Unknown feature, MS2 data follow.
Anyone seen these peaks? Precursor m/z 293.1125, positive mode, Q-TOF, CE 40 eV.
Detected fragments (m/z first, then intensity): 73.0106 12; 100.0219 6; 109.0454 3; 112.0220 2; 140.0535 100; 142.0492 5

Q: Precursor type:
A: [M+H]+
Q: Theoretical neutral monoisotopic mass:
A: 292.1046
Q: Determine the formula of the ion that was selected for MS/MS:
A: C15H18FN2OS+
Q: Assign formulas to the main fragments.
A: 100.0219 C4H6NS+
Q: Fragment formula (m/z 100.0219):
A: C4H6NS+
Q: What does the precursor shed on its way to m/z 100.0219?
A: C11H12FNO
Q: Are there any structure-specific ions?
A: 109.0454 = fluorobenzyl
Q: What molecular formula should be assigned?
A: C15H17FN2OS
Q: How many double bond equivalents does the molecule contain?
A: 8
Q: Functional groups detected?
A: amide, benzene ring, thiazole, aryl fluoride
Q: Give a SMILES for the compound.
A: O=C(Cc1ccc(F)cc1)NC(C)(C)c1ncc(C)s1
Q: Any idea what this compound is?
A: 2-(4-fluorophenyl)-N-[2-(5-methyl-1,3-thiazol-2-yl)propan-2-yl]acetamide
